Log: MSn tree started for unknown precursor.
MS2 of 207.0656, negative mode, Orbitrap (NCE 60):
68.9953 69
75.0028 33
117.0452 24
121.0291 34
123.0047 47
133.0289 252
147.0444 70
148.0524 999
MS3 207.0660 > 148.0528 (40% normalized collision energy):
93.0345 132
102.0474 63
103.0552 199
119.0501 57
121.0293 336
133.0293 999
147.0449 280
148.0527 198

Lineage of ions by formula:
C11H11O4- -(C2H3O2)-> C9H8O2-
{"adduct": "[M-H]-", "formula": "C11H12O4", "class": "Benzopyrans", "smiles": "COc1ccc2c(c1)CC(C(=O)O)CO2"}
